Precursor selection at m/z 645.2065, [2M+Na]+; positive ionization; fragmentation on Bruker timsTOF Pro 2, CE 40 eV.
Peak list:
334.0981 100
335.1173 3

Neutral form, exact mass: 311.1081
Which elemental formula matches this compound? C14H15F2N3O3
